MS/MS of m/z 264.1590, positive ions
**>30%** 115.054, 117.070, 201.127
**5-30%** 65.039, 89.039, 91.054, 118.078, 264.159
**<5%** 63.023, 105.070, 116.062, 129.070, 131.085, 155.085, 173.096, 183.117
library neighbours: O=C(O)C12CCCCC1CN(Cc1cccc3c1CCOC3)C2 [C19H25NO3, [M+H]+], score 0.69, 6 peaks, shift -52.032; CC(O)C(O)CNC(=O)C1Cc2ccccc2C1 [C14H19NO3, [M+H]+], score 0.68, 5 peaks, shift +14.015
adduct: [M+NH4]+
candidate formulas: C15H18O3 (-1.7 ppm), C9H19N4O2P (+2.5 ppm), C10H18F4O2 (+3.6 ppm); 7 CHNOPSFCl formulas within 5 ppm
formula: C15H18O3
class: Phenylpropanoids and polyketides > Phenylpropanoic acids
name: Loxoprofen
smiles: CC(C(=O)O)c1ccc(CC2CCCC2=O)cc1
instrument: Orbitrap ID-X, MSn scans merged into one pseudo-MS2
collision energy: merged NCE 15/20/40/60
